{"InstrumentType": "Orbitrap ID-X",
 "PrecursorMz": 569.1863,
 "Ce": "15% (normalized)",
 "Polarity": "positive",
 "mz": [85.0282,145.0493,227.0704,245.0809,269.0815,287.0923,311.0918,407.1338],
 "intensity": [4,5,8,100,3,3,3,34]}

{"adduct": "[M+H]+", "neutral_losses": "C6H10O5 (an anhydrohexose) to 407.1338", "formula": "C26H32O14", "class": "Phenylpropanoids and polyketides > Stilbenes > Stilbene glycosides", "np_class": "Shikimates and Phenylpropanoids; Stilbenoids; Monomeric stilbenes", "name": "Mulberroside A", "smiles": "OCC1OC(Oc2cc(O)cc(C=Cc3ccc(OC4OC(CO)C(O)C(O)C4O)cc3O)c2)C(O)C(O)C1O", "main_genus": "Morus"}
